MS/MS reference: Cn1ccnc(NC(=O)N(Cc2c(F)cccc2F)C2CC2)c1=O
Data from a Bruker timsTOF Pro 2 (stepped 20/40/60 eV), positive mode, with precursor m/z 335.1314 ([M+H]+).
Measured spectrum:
127.0360, 100 [C7H5F2+]; 152.0464, 33 [C6H6N3O2+]; 184.0939, 22 [C10H12F2N+]; 335.1327, 9 [C16H17F2N4O2+]
109.0402, 4; 101.0203, 2
CCS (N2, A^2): 173.4
